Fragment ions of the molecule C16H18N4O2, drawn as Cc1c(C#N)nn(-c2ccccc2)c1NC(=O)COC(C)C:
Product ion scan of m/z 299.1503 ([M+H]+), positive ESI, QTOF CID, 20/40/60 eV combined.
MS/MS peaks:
299.151 / 100% (C16H19N4O2+); 271.156 / 4% (C15H19N4O+); 257.104 / 56% (C13H13N4O2+); 239.094 / 3% (C13H11N4O+); 211.099 / 68% (C12H11N4+); 199.099 / 56% (C11H11N4+); 184.086 / 16% (C11H10N3+); 182.073 / 5% (C11H8N3+); 157.076 / 9% (C10H9N2+); 155.061 / 5% (C10H7N2+); 146.085 / 12%; 145.077 / 14%; 130.066 / 13%; 106.066 / 7%; 77.040 / 6% (C6H5+)
CCS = 172.9
